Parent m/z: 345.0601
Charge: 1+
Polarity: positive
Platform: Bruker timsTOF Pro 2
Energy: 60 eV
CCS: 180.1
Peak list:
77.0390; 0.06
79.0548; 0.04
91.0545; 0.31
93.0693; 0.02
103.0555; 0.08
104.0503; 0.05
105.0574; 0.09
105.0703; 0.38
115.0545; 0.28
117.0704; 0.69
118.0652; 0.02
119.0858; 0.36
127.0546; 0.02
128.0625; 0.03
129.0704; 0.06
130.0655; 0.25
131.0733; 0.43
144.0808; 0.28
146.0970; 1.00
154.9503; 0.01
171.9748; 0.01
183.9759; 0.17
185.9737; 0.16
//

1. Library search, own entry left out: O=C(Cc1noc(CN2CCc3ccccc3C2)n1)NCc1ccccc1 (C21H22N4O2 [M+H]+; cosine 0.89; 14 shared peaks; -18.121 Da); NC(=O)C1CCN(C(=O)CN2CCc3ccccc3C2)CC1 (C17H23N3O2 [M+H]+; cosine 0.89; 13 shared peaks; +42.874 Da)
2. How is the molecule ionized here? [M+H]+
3. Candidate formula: C17H17BrN2O
4. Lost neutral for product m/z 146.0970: C7H6BrNO
5. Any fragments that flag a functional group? 91.0545 = benzyl/tropylium
6. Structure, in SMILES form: O=C(CN1CCc2ccccc2C1)Nc1cccc(Br)c1
